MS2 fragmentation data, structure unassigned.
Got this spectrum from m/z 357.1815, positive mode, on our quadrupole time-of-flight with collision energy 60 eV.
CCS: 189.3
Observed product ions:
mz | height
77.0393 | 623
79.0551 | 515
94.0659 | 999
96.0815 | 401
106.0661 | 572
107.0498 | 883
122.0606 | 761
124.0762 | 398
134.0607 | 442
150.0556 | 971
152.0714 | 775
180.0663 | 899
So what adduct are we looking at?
[M+H]+
Candidate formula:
C20H24N2O4
Best-matching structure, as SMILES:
CC1(C)CN(C(=O)c2coc(C3CCOCC3)n2)Cc2ccccc2O1
